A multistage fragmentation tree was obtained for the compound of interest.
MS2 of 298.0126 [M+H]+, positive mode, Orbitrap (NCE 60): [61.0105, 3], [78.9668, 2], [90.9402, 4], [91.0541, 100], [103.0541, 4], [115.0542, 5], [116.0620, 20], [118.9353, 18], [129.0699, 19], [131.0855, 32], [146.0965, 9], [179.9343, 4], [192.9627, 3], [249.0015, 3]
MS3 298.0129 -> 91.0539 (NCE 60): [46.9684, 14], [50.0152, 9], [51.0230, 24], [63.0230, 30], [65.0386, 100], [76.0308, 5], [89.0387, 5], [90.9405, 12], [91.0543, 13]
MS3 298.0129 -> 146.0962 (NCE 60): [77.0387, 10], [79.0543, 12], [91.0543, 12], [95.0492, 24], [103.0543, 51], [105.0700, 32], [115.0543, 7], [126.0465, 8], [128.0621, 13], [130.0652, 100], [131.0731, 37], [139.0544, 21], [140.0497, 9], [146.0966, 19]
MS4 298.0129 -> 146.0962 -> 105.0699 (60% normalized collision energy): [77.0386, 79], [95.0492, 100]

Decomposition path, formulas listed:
C13H13ClNOS2+ -(C6H6ClNOS2)-> C7H7+
C13H13ClNOS2+ -(C3HClOS2)-> C10H12N+ -(C2H3N)-> C8H9+
Question: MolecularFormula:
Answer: C13H12ClNOS2
Question: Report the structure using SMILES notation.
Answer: CC1c2ccccc2CCN1c1ssc(=O)c1Cl
